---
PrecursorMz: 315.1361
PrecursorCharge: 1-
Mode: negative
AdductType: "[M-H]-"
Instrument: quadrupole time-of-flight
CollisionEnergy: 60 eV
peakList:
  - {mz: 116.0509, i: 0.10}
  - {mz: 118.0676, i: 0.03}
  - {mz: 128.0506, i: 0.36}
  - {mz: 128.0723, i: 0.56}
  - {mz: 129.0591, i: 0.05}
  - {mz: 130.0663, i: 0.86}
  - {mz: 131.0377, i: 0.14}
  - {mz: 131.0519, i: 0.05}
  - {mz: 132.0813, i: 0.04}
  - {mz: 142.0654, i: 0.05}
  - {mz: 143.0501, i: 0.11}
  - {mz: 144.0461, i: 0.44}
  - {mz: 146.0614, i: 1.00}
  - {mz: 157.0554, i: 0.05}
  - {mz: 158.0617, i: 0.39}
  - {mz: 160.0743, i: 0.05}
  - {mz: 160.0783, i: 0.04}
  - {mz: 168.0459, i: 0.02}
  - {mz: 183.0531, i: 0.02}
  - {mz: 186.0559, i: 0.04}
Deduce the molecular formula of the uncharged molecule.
C17H20N2O4
What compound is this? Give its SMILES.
O=C(O)C1CCCN(C(=O)CN2C(=O)CCc3ccccc32)C1
